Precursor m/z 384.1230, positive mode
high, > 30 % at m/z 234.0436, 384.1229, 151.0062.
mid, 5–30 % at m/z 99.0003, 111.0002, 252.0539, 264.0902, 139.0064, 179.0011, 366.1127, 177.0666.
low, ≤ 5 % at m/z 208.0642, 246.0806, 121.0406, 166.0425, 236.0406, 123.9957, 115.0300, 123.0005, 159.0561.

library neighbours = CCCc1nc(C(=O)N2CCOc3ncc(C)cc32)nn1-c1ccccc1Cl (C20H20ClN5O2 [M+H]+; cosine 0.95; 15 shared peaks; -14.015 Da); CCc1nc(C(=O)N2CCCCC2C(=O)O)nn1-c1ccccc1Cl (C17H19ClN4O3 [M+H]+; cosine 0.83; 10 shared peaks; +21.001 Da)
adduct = [M+H]+
formula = C19H18ClN5O2
fragments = 366.1127 C19H17ClN5O+, 234.0436 C11H9ClN3O+, 208.0642 C10H11ClN3+, 177.0666 C9H9N2O2+, 111.0002 C6H4Cl+
groups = amide, benzene ring, pyridine, aryl chloride
name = 1-(2-chlorophenyl)-5-ethyl-3-{3-methyl-1H,2H,3H-pyrido[2,3-b][1,4]oxazine-1-carbonyl}-1H-1,2,4-triazole
smiles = CCc1nc(C(=O)N2CC(C)Oc3ncccc32)nn1-c1ccccc1Cl
instrument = Bruker timsTOF Pro 2
collision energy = stepped 20/40/60 eV
ccs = 192.1
